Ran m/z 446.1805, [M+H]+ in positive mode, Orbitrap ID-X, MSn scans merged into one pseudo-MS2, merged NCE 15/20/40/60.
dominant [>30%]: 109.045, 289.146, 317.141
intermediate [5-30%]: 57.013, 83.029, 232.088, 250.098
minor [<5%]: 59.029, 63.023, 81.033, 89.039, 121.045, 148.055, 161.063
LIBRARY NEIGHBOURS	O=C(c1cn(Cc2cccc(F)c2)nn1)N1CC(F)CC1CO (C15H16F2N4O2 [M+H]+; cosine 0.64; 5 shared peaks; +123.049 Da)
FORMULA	C22H22F3N5O2
DIAGNOSTIC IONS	109.045 = fluorobenzyl
SMILES	c1cc(F)c(NC(=O)CN(CC)C(=O)c2nnn(Cc3ccc(F)cc3)c2CC)c(F)c1
